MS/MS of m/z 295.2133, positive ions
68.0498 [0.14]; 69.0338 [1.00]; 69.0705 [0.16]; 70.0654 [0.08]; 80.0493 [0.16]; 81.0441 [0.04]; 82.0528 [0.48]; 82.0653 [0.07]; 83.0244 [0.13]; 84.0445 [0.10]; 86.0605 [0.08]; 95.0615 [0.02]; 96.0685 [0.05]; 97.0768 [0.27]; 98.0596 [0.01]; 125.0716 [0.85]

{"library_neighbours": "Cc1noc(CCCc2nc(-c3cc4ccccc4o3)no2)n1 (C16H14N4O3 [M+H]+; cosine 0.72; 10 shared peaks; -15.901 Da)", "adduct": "[M+H]+", "candidate_formulas": "C15H26N4O2 (+1.5 ppm), C8H23FN10O (+6.8 ppm), C12H30N4O2S (-9.9 ppm); 10 CHNOPSFCl formulas within 10 ppm", "formula": "C15H26N4O2", "fragments": "125.0716 C6H9N2O+, 97.0768 C5H9N2+, 82.0528 C4H6N2+, 69.0705 C5H9+, 69.0338 C4H5O+", "groups": "urea", "smiles": "CCC1(CNC(=O)NCCCc2nc(C)no2)CCCC1", "instrument": "Bruker timsTOF Pro 2", "collision_energy": "60 eV", "ccs": "176.4"}
